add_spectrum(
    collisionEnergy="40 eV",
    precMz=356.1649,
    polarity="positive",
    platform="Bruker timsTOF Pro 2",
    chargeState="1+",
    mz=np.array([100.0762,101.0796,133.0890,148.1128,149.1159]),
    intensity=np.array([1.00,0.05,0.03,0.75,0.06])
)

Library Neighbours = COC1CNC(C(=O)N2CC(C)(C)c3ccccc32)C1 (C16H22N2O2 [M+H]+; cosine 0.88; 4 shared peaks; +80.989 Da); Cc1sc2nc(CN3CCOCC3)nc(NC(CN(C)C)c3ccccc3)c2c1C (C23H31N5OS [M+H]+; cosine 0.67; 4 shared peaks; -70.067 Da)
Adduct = [M+H]+
Formula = C16H25N3O4S
Fragments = 133.0890 C9H11N+; 100.0762 C5H10NO+
Smiles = CC(NC(=O)CN1CCOCC1)c1ccc(S(=O)(=O)N(C)C)cc1
Name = N-{1-[4-(dimethylsulfamoyl)phenyl]ethyl}-2-(morpholin-4-yl)acetamide
